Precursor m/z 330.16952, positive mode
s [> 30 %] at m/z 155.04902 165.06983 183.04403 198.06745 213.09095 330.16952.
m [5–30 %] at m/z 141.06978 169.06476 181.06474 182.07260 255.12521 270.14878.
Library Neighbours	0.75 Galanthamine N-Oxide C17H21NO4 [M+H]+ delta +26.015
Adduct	[M+H]+
Candidate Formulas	C14H24ClN5O2 (+1.2 ppm), C19H23NO4 (-1.4 ppm), C12H20F5N5 (-5.0 ppm); 20 CHNOPSFCl formulas within 5 ppm
Formula	C19H23NO4
Fragments	213.09095 C14H13O2+; 198.06745 C13H10O2+; 183.04403 C12H7O2+
Rdbe	9
Class	Alkaloids and derivatives / Amaryllidaceae alkaloids
Smiles	O(C(C)=O)C1C=CC23CCN(C)Cc4ccc(OC)c(c42)OC3C1
Name	O-Acetylgalanthamine
Main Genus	Narcissus
Instrument	Orbitrap ID-X, MSn scans merged into one pseudo-MS2
Collision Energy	NCE 20/30/40/60 merged
